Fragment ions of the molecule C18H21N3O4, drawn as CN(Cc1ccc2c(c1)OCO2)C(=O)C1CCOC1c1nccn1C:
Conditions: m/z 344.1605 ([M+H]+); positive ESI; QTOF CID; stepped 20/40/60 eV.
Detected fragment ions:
135.0449,1000 <C8H7O2+>
344.1611,233 <C18H22N3O4+>
77.0401,63 <C6H5+>
179.0825,57 <C9H11N2O2+>
105.0345,35 <C7H5O+>
79.0555,20 <C6H7+>
Ion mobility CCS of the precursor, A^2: 179.1
